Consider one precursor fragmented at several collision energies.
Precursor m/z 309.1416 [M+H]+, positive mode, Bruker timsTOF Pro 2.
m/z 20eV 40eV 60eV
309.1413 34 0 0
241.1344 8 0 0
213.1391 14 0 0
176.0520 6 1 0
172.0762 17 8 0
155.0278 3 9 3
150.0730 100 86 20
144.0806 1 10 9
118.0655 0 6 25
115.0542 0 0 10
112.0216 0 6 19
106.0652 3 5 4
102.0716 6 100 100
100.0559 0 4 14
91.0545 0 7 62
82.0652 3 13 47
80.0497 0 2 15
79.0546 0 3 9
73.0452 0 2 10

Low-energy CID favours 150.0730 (C6H10F2NO+), whereas high-energy CID favours 102.0716 (C5H9FN+).
FORMULA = C16H18F2N2O2
SMILES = c1cc(-c2cc(CN3CCC(OC(F)F)C3)on2)ccc1C
